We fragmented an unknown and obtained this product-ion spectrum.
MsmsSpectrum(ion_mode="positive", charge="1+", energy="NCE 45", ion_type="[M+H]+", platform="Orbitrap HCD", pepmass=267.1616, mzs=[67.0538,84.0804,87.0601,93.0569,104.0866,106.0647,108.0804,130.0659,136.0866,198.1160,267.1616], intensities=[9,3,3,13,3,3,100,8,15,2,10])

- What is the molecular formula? C13H19FN4O
- Best-matching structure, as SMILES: Cn1nnc2c1CC(C(=O)N1CCCC1CF)CC2
